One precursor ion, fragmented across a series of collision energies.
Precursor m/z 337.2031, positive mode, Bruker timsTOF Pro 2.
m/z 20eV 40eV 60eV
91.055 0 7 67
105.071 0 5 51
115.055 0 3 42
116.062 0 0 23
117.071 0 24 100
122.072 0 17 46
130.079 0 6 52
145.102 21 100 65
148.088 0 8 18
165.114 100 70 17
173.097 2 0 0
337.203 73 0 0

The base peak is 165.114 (C8H13N4+) when the collision energy is low and 117.071 (C9H9+) when it is high.
Adduct	[M+H]+
Fragments	165.114 C8H13N4+, 148.088 C8H10N3+, 145.102 C11H13+, 130.079 C10H10+, 122.072 C6H8N3+, 117.071 C9H9+, 116.062 C9H8+, 115.055 C9H7+
Formula	C20H24N4O
Name	3-(4-{6,7,8,9-tetrahydro-5H-benzo[7]annulene-7-carbonyl}piperazin-1-yl)pyridazine
Smiles	O=C(C1CCc2ccccc2CC1)N1CCN(c2cccnn2)CC1
